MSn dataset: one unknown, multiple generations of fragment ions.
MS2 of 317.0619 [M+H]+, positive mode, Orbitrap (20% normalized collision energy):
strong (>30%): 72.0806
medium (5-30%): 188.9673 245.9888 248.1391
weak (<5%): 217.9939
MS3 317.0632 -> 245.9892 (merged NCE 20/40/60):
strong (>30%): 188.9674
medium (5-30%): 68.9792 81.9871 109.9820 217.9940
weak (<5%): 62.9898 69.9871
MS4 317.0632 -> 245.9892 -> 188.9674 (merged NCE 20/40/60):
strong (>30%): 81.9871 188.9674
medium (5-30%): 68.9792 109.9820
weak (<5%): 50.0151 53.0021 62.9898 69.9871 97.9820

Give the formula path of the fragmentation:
C12H17N2O4S2+ -(C4H9N)-> C8H8NO4S2+ -(C2H3NO)-> C6H5O3S2+
From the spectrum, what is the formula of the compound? C12H16N2O4S2
Enter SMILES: CS(=O)(=O)c1cc(C(=O)NCC(=O)N2CCCC2)cs1
